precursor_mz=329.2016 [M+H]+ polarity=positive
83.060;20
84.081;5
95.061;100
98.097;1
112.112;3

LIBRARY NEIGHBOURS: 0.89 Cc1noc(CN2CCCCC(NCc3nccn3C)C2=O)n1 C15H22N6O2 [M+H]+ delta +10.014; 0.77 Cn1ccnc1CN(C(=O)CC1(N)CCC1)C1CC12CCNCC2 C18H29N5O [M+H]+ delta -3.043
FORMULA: C15H28N4O2S
FRAGMENTS: 112.112 C7H14N+; 95.061 C5H7N2+; 84.081 C5H10N+; 83.060 C4H7N2+
DIAGNOSTIC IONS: 84.081 = tetrahydropyridinium (piperidine type)
SMILES: C1CC(NCc2nccn2C)C(CC)CN1S(=O)(=O)C(C)C
NAME: 3-ethyl-N-[(1-methyl-1H-imidazol-2-yl)methyl]-1-(propane-2-sulfonyl)piperidin-4-amine
INSTRUMENT: Bruker timsTOF Pro 2
COLLISION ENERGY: 60 eV
CCS: 174.3
